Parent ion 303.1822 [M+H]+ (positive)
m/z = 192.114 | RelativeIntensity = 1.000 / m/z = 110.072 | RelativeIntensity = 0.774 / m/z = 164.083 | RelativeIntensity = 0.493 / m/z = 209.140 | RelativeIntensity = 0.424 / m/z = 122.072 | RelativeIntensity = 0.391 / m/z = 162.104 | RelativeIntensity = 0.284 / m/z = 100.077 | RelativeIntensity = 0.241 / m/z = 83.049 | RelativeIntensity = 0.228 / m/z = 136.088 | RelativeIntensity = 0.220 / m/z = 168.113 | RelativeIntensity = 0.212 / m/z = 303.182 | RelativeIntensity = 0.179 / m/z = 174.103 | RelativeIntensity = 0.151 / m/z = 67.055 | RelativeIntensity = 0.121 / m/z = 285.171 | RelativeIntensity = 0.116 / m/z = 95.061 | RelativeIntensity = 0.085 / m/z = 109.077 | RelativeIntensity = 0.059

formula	C16H22N4O2
fragments	209.140 C10H17N4O+, 192.114 C10H14N3O+, 164.083 C8H10N3O+, 162.104 C9H12N3+, 122.072 C6H8N3+, 110.072 C5H8N3+, 100.077 C5H10NO+, 83.049 C5H7O+
rdbe	8
smiles	Cc1nccc(NC2COCCC2NC(=O)C2CC=CC2)n1
instrument	Bruker timsTOF Pro 2
collision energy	40 eV
ccs	176.1
